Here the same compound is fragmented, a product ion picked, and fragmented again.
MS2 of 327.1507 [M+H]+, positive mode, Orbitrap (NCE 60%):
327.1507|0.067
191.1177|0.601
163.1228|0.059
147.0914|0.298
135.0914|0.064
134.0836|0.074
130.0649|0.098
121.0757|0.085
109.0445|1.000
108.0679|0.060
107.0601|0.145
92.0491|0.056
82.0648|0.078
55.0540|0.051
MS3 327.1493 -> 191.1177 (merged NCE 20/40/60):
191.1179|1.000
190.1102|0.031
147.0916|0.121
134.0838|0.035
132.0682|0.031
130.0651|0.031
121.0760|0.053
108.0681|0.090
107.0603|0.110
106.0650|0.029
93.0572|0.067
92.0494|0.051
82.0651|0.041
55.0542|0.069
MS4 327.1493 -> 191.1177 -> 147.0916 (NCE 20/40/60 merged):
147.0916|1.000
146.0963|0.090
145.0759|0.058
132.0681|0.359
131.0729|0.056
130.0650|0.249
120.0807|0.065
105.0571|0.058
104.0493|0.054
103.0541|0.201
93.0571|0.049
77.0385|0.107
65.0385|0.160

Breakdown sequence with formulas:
C19H20FN2O2+ -(C8H5FO)-> C11H15N2O+ -(C2H4O)-> C9H11N2+
formula: C19H19FN2O2
smiles: c1(F)ccc(CC(=O)Nc2ccc(N3CCCCC3=O)cc2)cc1
